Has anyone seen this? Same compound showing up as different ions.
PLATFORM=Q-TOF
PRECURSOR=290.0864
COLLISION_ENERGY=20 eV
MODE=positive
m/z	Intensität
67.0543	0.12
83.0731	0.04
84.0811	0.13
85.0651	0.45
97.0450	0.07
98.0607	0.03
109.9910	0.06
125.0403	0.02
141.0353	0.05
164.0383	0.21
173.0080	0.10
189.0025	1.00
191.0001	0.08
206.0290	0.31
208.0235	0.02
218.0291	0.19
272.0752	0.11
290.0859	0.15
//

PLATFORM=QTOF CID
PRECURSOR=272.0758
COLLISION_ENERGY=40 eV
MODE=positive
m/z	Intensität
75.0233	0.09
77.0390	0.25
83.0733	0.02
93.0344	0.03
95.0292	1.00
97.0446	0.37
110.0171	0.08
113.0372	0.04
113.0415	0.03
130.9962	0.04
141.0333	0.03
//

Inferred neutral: 289.0791 from 290.0864 as [M+H]+, 289.0791 from 272.0758 as [M+H-H2O]+
FORMULA	C12H16FNO4S
FRAGMENTS	from the [M+H-H2O]+ precursor, 110.0171 C6H3FO+, 97.0446 C6H6F+, 95.0292 C6H4F+, 77.0390 C6H5+, 75.0233 C6H3+
SMILES	COc1ccc(F)cc1S(=O)(=O)NCC1CCCO1
